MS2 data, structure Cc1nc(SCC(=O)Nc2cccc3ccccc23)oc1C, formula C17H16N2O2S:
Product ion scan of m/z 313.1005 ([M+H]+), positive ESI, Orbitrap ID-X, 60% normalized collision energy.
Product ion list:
```text
x: 82.065, I: 1000
x: 55.054, I: 671
x: 142.033, I: 589, ion: C6H8NOS+
x: 100.022, I: 353, ion: C4H6NS+
x: 128.017, I: 341, ion: C5H6NOS+
x: 129.070, I: 170, ion: C10H9+
x: 141.071, I: 150
x: 42.034, I: 141, ion: C2H4N+
x: 167.074, I: 130, ion: C12H9N+
x: 156.082, I: 116, ion: C11H10N+
x: 98.060, I: 101, ion: C5H8NO+
x: 170.028, I: 100, ion: C7H8NO2S+
```
